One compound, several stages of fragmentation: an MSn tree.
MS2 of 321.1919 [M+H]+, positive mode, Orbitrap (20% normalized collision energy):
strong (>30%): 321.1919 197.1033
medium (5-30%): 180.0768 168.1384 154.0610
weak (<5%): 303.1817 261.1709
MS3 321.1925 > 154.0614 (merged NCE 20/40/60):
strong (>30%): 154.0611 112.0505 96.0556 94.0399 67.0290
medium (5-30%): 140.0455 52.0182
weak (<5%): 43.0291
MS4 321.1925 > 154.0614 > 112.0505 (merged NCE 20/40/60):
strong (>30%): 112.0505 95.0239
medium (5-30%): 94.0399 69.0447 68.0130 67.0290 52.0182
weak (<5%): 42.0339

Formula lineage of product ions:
C16H25N4O3+ -(C10H17NO)-> C6H8N3O2+ -(C2H2O)-> C4H6N3O+
Candidate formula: C16H24N4O3
Can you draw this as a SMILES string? COC(=O)c1nccc(NCCNC(=O)CC2CCCCC2)n1
